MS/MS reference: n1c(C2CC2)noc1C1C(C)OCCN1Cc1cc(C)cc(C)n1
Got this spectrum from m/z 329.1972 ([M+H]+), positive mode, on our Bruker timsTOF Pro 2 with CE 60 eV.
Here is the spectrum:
strong (>30%): 99.069 121.090 [C8H11N+]
medium (5-30%): 84.045 [C4H6NO+] 98.061 [C5H8NO+] 120.082 [C8H10N+]
weak (<5%): 77.040 [C6H5+] 79.055 93.071 106.066 [C7H8N+] 112.077 [C6H10NO+] 148.077 [C9H10NO+] 148.113 [C10H14N+]
Collision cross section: 175.5
